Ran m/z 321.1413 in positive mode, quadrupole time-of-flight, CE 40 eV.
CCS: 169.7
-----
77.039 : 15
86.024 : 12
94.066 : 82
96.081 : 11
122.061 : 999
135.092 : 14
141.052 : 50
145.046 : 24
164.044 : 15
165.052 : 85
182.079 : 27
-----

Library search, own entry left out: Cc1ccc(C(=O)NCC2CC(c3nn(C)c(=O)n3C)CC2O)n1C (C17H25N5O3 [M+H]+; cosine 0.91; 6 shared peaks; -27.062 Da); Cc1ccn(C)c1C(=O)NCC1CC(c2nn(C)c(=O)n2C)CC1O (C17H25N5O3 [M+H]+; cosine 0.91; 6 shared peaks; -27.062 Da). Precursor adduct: [M+H]+. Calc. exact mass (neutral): 320.1336. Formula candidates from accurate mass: C17H18F2N2O2 (+1.2 ppm), C14H22ClF5 (+3.1 ppm), C14H25ClN2O2S (+4.7 ppm), C10H23F3N4S2 (+7.5 ppm), C14H22F2N2O2S (-9.3 ppm); 46 CHNOPSFCl formulas within 10 ppm. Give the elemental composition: C17H18F2N2O2. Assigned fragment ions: 165.052 C10H7F2+, 141.052 C8H7F2+. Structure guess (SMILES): Cc1cc(C)c(C(=O)N2CC(O)CC2c2ccc(F)c(F)c2)[nH]1.
